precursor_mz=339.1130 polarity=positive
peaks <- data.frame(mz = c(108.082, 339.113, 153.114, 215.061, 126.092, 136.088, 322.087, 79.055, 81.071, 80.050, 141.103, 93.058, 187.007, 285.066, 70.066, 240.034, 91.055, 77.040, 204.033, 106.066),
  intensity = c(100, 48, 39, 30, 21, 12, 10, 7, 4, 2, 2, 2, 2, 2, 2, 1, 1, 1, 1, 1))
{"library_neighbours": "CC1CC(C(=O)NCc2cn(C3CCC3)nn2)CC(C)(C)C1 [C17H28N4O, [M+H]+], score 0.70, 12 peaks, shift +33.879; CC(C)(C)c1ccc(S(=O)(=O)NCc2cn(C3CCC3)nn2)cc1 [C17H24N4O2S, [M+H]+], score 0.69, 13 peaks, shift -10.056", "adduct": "[M+H]+", "neutral_mass": "338.1049", "formula": "C14H18N4O4S", "smiles": "COc1cccc(O)c1S(=O)(=O)NCc1cn(C2CCC2)nn1", "instrument": "Bruker timsTOF Pro 2", "collision_energy": "20 eV", "ccs": "178.6"}
